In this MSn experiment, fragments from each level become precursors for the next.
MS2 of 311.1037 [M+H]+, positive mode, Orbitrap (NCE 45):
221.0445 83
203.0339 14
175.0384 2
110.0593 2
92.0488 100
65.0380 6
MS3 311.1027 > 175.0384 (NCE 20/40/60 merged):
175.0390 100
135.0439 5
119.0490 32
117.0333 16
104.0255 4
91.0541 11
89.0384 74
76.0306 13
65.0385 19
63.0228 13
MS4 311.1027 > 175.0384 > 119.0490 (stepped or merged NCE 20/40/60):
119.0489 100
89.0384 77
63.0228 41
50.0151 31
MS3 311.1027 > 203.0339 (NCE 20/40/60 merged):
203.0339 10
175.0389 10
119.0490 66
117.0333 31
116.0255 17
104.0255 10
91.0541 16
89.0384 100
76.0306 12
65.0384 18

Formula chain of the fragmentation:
C17H15N2O4+ -(C7H8N2O)-> C10H7O3+ -(C2O2)-> C8H7O+
C17H15N2O4+ -(C6H8N2)-> C11H7O4+
FORMULA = C17H14N2O4
NAME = 8-methoxy-2-oxo-N-(3-pyridinylmethyl)-2H-chromene-3-carboxamide
SMILES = COc1cccc2cc(C(=O)NCc3cccnc3)c(=O)oc12
